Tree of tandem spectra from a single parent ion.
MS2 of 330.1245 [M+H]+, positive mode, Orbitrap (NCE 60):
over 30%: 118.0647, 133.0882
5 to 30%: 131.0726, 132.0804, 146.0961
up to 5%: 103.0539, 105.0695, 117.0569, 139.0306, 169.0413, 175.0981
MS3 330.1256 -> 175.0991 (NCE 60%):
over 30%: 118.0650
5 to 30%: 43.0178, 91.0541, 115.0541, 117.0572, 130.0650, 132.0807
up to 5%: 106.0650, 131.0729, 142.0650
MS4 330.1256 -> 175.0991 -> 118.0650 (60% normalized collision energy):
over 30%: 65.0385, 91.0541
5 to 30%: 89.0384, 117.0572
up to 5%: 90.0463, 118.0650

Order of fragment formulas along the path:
C19H21ClNO2+ -(C8H8ClO)-> C11H13NO+ -(C3H5O)-> C8H8N+
formula	C19H20ClNO2
smiles	Cc1cc(OCC(=O)N2c3ccccc3CC2C)cc(C)c1Cl
